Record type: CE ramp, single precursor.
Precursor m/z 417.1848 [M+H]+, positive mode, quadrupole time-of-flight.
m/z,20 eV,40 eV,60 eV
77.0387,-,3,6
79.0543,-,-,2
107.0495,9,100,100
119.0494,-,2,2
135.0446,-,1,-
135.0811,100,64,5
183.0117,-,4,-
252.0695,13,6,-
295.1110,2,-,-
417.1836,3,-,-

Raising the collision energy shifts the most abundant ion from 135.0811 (C9H11O+) to 107.0495 (C7H7O+).
For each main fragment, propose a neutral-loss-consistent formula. 252.0695 C12H14NO3S+; 135.0811 C9H11O+; 107.0495 C7H7O+
Write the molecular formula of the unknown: C22H28N2O4S
Identify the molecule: N-[(4-ethoxyphenyl)methyl]-N,2-dimethyl-5-(pyrrolidine-1-sulfonyl)benzamide
Tentative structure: CN(Cc1ccc(OCC)cc1)C(=O)c1cc(S(=O)(=O)N2CCCC2)ccc1C
